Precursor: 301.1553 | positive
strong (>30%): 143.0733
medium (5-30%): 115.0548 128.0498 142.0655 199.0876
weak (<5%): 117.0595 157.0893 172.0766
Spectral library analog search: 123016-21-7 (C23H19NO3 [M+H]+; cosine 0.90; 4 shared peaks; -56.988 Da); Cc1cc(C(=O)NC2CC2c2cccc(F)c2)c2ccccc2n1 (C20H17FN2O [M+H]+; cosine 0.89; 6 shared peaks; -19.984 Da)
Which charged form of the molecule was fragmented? [M+H]+
Which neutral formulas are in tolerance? C17H20N2O3 (+2.1 ppm), C16H25ClO3 (-4.0 ppm), C17H23ClF2 (+8.0 ppm), C14H24N2O3S (-9.1 ppm), C11H25ClN2O5 (+9.4 ppm); 33 CHNOPSFCl formulas within 10 ppm
Determine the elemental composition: C17H20N2O3
Degree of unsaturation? 9
Moieties: ester; amide; methoxy; benzene ring; pyridine
Connectivity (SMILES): c1cc2nc(C)ccc2cc1C(=O)N(CCC)CC(=O)OC
MS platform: Bruker timsTOF Pro 2
Which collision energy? 60 eV
Collision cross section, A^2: 177.2
